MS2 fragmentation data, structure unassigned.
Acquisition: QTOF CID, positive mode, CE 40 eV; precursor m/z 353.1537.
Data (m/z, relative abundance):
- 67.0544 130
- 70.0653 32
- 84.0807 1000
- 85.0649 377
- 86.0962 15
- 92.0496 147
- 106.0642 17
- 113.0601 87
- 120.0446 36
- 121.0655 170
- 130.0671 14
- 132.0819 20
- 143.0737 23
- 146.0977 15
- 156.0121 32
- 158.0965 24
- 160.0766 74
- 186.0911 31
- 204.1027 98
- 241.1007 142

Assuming [M+H]+, subtracting the adduct gives 353.1537 - 1.0073 = 352.1464 Da for the neutral.
Of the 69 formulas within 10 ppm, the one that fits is C17H24N2O4S (+2.1 ppm, RDBE 7).
Identify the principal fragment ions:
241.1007 C11H17N2O2S+, loss of C6H8O2
92.0496 C6H6N+, loss of C11H19NO4S
85.0649 C5H9O+, loss of C12H16N2O3S
84.0807 C5H10N+, loss of C12H15NO4S; tetrahydropyridinium (piperidine type)
67.0544 C5H7+, loss of C12H18N2O4S
Fragment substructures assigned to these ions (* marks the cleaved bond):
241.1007 *Nc1cccc(S(=O)(=O)N2CCCCC2)c1
92.0496 *Nc1cccc(*)c1
85.0649 *C1CCOCC1
84.0807 *N1CCCCC1
Verdict: O=C(Nc1cccc(S(=O)(=O)N2CCCCC2)c1)C1CCOCC1 (formula C17H24N2O4S).
